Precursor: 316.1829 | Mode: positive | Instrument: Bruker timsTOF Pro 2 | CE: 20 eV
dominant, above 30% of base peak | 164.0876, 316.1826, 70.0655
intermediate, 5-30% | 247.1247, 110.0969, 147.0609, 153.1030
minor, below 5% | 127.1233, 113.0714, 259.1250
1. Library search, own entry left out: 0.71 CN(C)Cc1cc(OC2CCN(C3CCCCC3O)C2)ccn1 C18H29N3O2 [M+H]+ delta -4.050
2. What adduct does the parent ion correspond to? [M+H]+
3. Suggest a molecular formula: C18H22FN3O
4. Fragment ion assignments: 247.1247 C14H16FN2O+, 164.0876 C10H11FN+, 70.0655 C4H8N+
5. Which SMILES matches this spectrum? Fc1ccc2c(c1)CC1C(NC(=O)NCC3CCN3C3CC3)C21
